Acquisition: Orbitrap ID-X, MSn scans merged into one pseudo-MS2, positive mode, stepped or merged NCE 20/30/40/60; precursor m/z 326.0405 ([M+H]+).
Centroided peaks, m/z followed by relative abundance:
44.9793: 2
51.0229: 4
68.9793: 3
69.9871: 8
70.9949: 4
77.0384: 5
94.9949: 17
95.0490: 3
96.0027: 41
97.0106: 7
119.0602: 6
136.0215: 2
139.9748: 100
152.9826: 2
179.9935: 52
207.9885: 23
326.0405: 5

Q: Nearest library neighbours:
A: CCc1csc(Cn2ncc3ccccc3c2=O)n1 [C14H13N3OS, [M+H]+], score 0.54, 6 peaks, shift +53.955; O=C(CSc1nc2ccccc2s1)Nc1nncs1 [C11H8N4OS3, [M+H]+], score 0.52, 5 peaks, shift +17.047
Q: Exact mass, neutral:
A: 325.0344
Q: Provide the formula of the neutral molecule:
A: C16H11N3OS2
Q: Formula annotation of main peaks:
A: 179.9935 C8H6NS2+; 119.0602 C7H7N2+; 77.0384 C6H5+; 68.9793 C3HS+
Q: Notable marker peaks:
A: 77.0384 = phenyl
Q: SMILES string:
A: c1ccc(-c2noc(Cc3nc(-c4cccs4)cs3)n2)cc1
